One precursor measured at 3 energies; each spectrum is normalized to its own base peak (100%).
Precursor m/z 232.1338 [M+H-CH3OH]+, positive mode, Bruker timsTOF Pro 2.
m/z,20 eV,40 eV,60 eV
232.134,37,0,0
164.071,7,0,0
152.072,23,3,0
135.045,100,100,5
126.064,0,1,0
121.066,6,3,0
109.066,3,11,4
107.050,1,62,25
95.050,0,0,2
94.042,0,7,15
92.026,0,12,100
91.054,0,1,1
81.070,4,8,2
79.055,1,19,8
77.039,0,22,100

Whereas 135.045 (C8H7O2+) is the most intense fragment under gentle conditions, 77.039 (C6H5+) prevails under harsh ones.
Assign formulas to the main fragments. 152.072 C8H10NO2+, 135.045 C8H7O2+, 109.066 C7H9O+, 107.050 C7H7O+, 94.042 C6H6O+, 92.026 C6H4O+, 79.055 C6H7+, 77.039 C6H5+. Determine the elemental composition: C15H21NO3. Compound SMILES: COc1cccc(C(=O)NCCC2(OC)CCC2)c1.
